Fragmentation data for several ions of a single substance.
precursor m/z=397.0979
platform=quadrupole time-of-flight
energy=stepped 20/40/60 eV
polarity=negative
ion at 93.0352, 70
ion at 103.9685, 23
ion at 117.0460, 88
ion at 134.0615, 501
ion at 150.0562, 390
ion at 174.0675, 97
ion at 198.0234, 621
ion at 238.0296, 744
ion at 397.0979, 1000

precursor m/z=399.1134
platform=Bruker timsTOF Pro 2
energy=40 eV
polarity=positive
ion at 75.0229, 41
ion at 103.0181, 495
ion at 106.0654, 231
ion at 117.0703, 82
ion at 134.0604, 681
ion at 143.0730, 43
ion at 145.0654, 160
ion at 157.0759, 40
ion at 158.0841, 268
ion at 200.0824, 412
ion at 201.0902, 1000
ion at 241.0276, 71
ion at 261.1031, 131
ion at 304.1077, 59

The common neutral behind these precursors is 398.1052 from 397.0979 as [M-H]-; 398.1061 from 399.1134 as [M+H]+.
Formula: C19H18N4O4S
Fragments: from the [M-H]- precursor, 198.0234 C8H8NO3S-; 174.0675 C9H8N3O-; 134.0615 C8H8NO-; 117.0460 C7H5N2-
Smiles: CNC(=O)c1ccc(S(=O)(=O)Nc2nnc(-c3ccc4c(c3)CCC4)o2)cc1
Name: 4-{[5-(2,3-dihydro-1H-inden-5-yl)-1,3,4-oxadiazol-2-yl]sulfamoyl}-N-methylbenzamide
